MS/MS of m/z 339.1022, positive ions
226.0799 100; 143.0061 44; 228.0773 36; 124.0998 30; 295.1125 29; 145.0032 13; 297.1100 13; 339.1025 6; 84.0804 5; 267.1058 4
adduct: [M+H]+
formula: C15H16ClFN4O2
precursor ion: C15H17ClFN4O2+
fragments: 295.1125 C14H17ClFN4+, 226.0799 C12H14ClFN+, 143.0061 C7H5ClF+, 84.0804 C5H10N+
neutral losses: CO2 (carbon dioxide) to 295.1125
rdbe: 9
name: 1-{1-[(4-chloro-3-fluorophenyl)methyl]piperidin-3-yl}-1H-1,2,3-triazole-4-carboxylic acid
smiles: Clc1ccc(CN2CCCC(n3cc(C(=O)O)nn3)C2)cc1F
instrument: Bruker timsTOF Pro 2
collision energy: 20 eV
ccs: 179.8
